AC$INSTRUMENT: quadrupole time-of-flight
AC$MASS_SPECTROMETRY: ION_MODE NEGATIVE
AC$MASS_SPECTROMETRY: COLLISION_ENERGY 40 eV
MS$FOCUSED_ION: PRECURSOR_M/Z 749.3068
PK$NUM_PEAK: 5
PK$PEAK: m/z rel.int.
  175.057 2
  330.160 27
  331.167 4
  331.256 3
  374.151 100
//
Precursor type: [2M-H]-. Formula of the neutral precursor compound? C22H21N3O3. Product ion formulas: 374.151 C22H20N3O3-; 330.160 C21H20N3O-. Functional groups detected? ester; benzene ring; pyridine; indole; pyrimidine. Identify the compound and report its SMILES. CC(C)(C)c1ccc2cc(C(=O)OCc3cc(=O)n4ccccc4n3)[nH]c2c1.
